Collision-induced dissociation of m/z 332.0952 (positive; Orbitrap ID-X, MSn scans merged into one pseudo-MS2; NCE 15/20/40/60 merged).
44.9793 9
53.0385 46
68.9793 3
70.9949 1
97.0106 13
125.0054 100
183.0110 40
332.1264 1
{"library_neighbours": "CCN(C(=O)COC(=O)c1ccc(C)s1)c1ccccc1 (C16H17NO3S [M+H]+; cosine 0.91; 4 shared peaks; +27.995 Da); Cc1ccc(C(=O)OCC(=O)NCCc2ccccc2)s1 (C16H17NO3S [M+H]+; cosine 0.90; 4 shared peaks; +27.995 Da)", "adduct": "[M+H]+", "candidate_formulas": "C8H19FN5O4PS (0.0 ppm), C11H16F3NO7 (+0.1 ppm), C17H17NO4S (+0.3 ppm), C18H18FNS2 (+4.4 ppm), C10H14FN7O3S (+4.9 ppm); 34 CHNOPSFCl formulas within 5 ppm", "formula": "C17H17NO4S", "fragments": "183.0110 C8H7O3S+, 125.0054 C6H5OS+, 97.0106 C5H5S+", "rdbe": "10", "smiles": "Cc1ccc2c(c1)N(C(=O)COC(=O)c1ccc(C)s1)CCO2"}
